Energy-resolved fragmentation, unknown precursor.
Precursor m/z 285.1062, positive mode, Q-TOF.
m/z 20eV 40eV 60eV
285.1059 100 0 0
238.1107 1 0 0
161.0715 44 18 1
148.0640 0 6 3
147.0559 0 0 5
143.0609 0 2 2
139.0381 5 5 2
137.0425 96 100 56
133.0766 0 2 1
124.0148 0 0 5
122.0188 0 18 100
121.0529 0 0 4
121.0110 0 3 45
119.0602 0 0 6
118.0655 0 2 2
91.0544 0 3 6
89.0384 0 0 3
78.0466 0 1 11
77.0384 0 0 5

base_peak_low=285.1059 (C16H17N2OS+); base_peak_high=122.0188 (C7H6S+)
1. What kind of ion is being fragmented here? [M+H]+
2. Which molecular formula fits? C16H16N2OS
3. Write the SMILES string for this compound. CSc1ccc(CNc2ccc3c(c2)C(=O)NC3)cc1
4. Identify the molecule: 6-({[4-(methylsulfanyl)phenyl]methyl}amino)-2,3-dihydro-1H-isoindol-1-one
